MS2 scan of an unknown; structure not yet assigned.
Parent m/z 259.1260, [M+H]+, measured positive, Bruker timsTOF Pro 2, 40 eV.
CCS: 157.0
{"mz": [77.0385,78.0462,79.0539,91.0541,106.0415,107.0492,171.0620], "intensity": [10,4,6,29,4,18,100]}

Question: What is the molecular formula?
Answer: C12H16F2N2O2
Question: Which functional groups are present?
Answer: urea, benzene ring
Question: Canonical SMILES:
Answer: c1ccc(CNC(=O)NCC)cc1OCC(F)F
